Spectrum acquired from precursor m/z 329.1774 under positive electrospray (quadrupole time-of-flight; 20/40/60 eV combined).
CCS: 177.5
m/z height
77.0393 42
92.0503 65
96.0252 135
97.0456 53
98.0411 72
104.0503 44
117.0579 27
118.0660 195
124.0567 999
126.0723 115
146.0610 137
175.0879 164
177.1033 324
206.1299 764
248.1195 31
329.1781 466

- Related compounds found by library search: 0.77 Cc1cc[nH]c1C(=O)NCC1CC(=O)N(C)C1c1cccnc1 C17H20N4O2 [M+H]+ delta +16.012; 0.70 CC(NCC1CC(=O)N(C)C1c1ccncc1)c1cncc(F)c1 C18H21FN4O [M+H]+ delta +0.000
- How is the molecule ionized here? [M+H]+
- Identify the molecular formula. C18H21FN4O
- Putative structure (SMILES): N1(C)C(=O)CC(CNC(C)c2cncc(F)c2)C1c1cccnc1
